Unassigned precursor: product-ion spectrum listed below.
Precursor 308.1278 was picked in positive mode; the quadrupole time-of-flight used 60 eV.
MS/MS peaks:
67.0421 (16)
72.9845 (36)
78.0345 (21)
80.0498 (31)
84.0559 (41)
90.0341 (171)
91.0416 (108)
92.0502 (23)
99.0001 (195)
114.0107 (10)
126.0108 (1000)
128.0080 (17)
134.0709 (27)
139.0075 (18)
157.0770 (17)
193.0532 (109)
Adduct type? [M+H]+
What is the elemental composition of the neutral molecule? C14H18ClN5O
Moieties: methoxy, tertiary amine, pyridine, pyrrolidine, aryl chloride
Structure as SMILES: COC1CC(c2nc(C)n[nH]2)N(Cc2ccncc2Cl)C1
